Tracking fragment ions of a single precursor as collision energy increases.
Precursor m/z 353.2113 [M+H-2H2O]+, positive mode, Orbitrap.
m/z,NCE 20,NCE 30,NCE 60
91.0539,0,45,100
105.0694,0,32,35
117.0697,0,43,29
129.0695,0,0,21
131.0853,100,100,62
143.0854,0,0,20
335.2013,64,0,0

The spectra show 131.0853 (C10H11+) as the strongest signal at low energy, with 91.0539 (C7H7+) taking its place at high energy.
fragments	335.2013 C23H27O2+; 143.0854 C11H11+; 131.0853 C10H11+; 129.0695 C10H9+; 117.0697 C9H9+; 105.0694 C8H9+; 91.0539 C7H7+
formula	C23H32O5
class	Lipids and lipid-like molecules / Fatty Acyls
smiles	O=C(O)CCCC=CCC1C(O)CC(O)C1C=CC(O)CCc1ccccc1
name	Bimatoprost Acid
